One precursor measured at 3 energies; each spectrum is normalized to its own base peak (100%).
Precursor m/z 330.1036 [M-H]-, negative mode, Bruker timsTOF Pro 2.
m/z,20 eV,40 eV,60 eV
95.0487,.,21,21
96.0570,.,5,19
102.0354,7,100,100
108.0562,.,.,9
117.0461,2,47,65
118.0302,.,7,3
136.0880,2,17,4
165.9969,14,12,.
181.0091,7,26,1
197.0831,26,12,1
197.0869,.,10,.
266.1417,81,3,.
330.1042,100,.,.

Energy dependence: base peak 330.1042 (C15H16N5O2S-) at low CE -> 102.0354 (C7H4N-) at high CE.
{"fragments": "181.0091 C7H5N2O2S-; 165.9969 C7H4NO2S-; 136.0880 C7H10N3-; 117.0461 C7H5N2-; 102.0354 C7H4N-; 96.0570 C4H6N3-", "formula": "C15H17N5O2S", "smiles": "Cc1nc(C2CCCN(S(=O)(=O)c3ccccc3C#N)C2)n[nH]1"}
